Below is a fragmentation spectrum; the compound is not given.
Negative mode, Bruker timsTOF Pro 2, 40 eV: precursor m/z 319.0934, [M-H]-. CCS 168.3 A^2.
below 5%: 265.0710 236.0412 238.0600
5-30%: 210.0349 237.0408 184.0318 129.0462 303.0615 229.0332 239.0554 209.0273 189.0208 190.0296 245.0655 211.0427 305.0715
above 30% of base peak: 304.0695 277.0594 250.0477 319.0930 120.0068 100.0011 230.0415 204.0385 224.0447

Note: [M-H]- assumed; M = 319.0934 + 1.0073 = 320.1007 Da.
Formula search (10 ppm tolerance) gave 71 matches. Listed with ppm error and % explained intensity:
C9H17FN8S2 +1.6 ppm, 78%
C9H17N6O5P +2.7 ppm, 78%
C14H11F3N6 +3.0 ppm, 87%
C7H19F2N6O2PS +3.4 ppm, 79%
On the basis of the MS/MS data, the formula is C14H11F3N6 (+3.0 ppm; 11 rings and double bonds).
Observed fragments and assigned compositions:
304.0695 C13H7F3N6-, loss of a methyl radical (CH3)
303.0615 C13H6F3N6-, loss of CH4
239.0554 C10H6F3N4-, loss of C4H4N2
237.0408 C10H4F3N4-, loss of C4H6N2
224.0447 C10H5F3N3-, loss of C4H5N3
204.0385 C10H4F2N3-, loss of C4H6FN3
184.0318 C10H3FN3-, loss of C4H7F2N3
Observed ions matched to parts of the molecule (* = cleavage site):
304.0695 *n1cc(Nc2cc(C(F)(F)F)nc(-c3ccncc3)n2)cn1
303.0615 *n1cc(Nc2cc(C(F)(F)F)nc(-c3ccncc3)n2)cn1
239.0554 *Nc1cc(C(F)(F)F)nc(-c2ccncc2)n1
237.0408 *Nc1cc(C(F)(F)F)nc(-c2ccncc2)n1
The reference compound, Cn1cc(Nc2cc(C(F)(F)F)nc(-c3ccncc3)n2)cn1, has the formula C14H11F3N6.
